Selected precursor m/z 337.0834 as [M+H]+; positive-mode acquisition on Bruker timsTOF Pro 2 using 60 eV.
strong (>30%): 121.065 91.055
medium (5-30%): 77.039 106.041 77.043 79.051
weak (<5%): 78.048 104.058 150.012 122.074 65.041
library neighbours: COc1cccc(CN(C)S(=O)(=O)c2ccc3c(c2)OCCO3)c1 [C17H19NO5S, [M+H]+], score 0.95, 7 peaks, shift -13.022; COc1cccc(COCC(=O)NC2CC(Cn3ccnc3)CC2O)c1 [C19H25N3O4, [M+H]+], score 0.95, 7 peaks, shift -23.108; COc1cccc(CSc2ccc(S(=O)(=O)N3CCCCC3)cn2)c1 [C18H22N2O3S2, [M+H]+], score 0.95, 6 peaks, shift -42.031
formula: C13H15F3N2O3S
groups: amide; imide; methoxy; urea; thioether; benzene ring; trifluoromethyl
smiles: COc1cccc(CSCC(=O)NC(=O)NCC(F)(F)F)c1
name: 1-(2-{[(3-methoxyphenyl)methyl]sulfanyl}acetyl)-3-(2,2,2-trifluoroethyl)urea
